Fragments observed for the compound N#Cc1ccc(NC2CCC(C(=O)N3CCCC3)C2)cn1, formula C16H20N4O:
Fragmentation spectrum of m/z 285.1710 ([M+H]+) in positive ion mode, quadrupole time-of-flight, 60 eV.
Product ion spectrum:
strong (>30%): 72.082 [C4H10N+] 98.061 [C5H8NO+] 103.030 [C6H3N2+] 120.056 [C6H6N3+] 132.057 [C7H6N3+] 144.056 [C8H6N3+]
medium (5-30%): 76.019 [C5H2N+] 93.046 [C5H5N2+] 117.046 [C7H5N2+] 118.053 [C7H6N2+] 130.040 [C7H4N3+] 131.061 [C8H7N2+] 146.036 156.057 [C9H6N3+] 157.064 170.072 [C10H8N3+]
